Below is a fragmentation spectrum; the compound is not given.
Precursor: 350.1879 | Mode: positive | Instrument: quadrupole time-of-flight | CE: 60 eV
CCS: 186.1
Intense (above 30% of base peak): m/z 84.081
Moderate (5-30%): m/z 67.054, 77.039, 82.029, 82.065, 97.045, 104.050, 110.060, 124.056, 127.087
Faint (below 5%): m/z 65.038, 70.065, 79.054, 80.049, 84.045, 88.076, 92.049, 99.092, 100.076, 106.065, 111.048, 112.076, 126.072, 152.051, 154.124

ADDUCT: [M+H]+
PRECURSOR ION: C18H25FN3O3+
DIAGNOSTIC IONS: 84.081 = tetrahydropyridinium (piperidine type), 77.039 = phenyl
FORMULA: C18H24FN3O3
SMILES: Cc1ccc(F)c(NC(=O)C(=O)N2CCCC(NC(=O)C(C)C)C2)c1
